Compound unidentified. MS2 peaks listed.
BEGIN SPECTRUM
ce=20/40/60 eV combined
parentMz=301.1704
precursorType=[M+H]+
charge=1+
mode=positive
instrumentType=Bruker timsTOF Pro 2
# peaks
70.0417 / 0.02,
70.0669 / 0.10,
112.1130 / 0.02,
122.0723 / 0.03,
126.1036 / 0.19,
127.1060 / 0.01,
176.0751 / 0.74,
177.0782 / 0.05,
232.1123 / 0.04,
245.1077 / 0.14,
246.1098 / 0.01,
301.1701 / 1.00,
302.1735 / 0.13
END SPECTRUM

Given [M+H]+, one obtains M = 301.1704 - 1.0073 = 300.1631 Da.
We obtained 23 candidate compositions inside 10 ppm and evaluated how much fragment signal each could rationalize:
C8H19F3N8O -0.9 ppm, 86%
C11H18F2N8 +2.9 ppm, 86%
C13H24N4O2S +3.8 ppm, 86%
C14H25N2O3P +9.5 ppm, 87%
While C13H24N4O2S and C14H25N2O3P explain an equal share of the peaks, the assignment goes to C13H24N4O2S (+3.8 ppm, RDBE 4).
My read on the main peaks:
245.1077 C9H17N4O2S+, loss of butene (C4H8)
176.0751 C7H14NO2S+, loss of C6H11N3
126.1036 C6H12N3+, loss of C7H13NO2S
122.0723 C6H8N3+, loss of C7H17NO2S
70.0669 C4H8N+, loss of C9H17N3O2S; pyrrolinium (proline/pyrrolidine immonium)
Cleavage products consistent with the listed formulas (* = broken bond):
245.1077 *n1cnnc1C1CCCN1S(=O)(=O)CCC
176.0751 *C1CCCN1S(=O)(=O)CCC
126.1036 *c1nncn1CC(C)C
122.0723 *c1nncn1CC(C)C
Answer: 4-(2-methylpropyl)-3-[1-(propane-1-sulfonyl)pyrrolidin-2-yl]-4H-1,2,4-triazole; C13H24N4O2S; CCCS(=O)(=O)N1CCCC1c1nncn1CC(C)C
